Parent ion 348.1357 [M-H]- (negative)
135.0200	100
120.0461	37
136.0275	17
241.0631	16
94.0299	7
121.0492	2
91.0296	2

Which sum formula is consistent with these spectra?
C20H19N3O3
Identify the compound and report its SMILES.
N(C(=O)c1ccc(O)nc1)C(C)c1ccc(OCc2cccnc2)cc1
Instrument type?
Bruker timsTOF Pro 2
Which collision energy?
40 eV
CCS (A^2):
190.3
